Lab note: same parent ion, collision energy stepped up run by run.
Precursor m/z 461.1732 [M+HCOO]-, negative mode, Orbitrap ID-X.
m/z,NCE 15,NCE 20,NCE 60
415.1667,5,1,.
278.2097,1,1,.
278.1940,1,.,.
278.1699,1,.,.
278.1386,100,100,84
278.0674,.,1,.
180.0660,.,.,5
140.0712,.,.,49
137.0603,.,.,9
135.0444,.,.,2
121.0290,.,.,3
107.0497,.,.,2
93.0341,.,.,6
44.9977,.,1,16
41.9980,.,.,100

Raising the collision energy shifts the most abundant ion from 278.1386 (C15H20NO4-) to 41.9980 (CNO-).
Fragments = 278.1386 C15H20NO4-; 140.0712 C7H10NO2-; 44.9977 CHO2-; 41.9980 CNO-
Formula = C22H25FN2O5
Smiles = COc1ccc(C(=O)NC2CCCC(OC(=O)Nc3ccc(F)cc3)C2)c(OC)c1
